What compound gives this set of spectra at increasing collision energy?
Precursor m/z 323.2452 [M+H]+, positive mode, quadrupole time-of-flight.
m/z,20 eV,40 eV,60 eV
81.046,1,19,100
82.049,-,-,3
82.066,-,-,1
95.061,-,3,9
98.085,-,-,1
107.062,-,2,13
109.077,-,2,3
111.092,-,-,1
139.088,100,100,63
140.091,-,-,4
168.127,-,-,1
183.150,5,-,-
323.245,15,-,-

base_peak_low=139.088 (C7H11N2O+); base_peak_high=81.046 (C4H5N2+)
Peak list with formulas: 139.088 C7H11N2O+, 107.062 C6H7N2+, 81.046 C4H5N2+. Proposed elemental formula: C17H30N4O2. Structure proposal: c1nn(CCOC)cc1CN1CCN(C2CCOCC2)CC1C.
